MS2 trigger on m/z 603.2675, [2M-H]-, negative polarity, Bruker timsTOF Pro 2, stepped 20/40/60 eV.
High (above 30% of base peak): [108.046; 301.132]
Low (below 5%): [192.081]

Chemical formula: C15H18N4O3. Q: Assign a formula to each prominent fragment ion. 301.132 C15H17N4O3-, 108.046 C6H6NO-. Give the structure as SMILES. Cc1nc(O)ccc1C(=O)NC1CCOC1c1cnn(C)c1.
